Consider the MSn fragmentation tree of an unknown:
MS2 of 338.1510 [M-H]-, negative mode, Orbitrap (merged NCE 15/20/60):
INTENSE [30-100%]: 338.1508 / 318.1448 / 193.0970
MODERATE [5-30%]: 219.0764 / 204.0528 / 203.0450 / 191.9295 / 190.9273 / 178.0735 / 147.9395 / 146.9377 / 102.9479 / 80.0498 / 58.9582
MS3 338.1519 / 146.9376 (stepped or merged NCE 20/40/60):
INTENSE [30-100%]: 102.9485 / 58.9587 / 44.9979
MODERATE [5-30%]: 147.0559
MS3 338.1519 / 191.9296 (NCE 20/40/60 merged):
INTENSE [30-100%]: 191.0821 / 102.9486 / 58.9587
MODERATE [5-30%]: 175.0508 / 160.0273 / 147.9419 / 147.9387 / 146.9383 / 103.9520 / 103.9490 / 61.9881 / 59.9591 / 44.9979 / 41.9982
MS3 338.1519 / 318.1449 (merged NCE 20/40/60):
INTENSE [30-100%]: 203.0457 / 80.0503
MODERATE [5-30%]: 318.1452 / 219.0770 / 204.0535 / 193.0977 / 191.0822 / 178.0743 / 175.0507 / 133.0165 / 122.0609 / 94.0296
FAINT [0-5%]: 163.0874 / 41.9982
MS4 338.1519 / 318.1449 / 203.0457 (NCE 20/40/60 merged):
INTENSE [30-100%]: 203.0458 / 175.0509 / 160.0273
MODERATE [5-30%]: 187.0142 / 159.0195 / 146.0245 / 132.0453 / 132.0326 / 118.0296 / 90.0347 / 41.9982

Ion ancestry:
C16H21FN3O4-, minus FH gives C16H20N3O4-, minus C6H13NO gives C10H7N2O3-
{"formula": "C16H22FN3O4", "smiles": "COc1cc(C(=O)N(C)C)ccc1NC(=O)N1CCC(F)(CO)C1"}
